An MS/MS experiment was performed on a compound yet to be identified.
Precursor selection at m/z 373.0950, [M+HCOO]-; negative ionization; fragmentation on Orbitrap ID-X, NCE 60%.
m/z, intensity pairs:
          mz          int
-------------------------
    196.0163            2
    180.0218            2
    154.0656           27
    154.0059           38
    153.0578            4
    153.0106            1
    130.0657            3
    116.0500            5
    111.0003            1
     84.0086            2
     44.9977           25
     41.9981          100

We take [M+HCOO]-, so the intact neutral weighs 373.0950 - 44.9982 = 328.0968 Da.
The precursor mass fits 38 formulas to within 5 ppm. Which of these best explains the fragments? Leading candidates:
C13H18Cl2N6 -0.6 ppm, 100%
C11H14ClFN8O +1.5 ppm, 100%
C18H17ClN2O2 -3.2 ppm, 100%
C16H16ClF3N2 +4.2 ppm, 100%
C14H13ClN8 +5.0 ppm, 100%
C18H17ClN2O2 and C13H18Cl2N6 explain the fragments about equally well. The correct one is C18H17ClN2O2 (-3.2 ppm, RDBE 11).
Fragment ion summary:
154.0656 C11H8N-, loss of C8H10ClNO4
154.0059 C7H5ClNO-, loss of C12H13NO3
153.0578 C11H7N-, loss of C8H11ClNO4
116.0500 C8H6N-, loss of C11H12ClNO4
41.9981 CNO-, loss of C18H18ClNO3; cyanate
The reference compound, O=C(NC(CO)Cc1c[nH]c2ccccc12)c1ccc(Cl)cc1, has the formula C18H17ClN2O2.
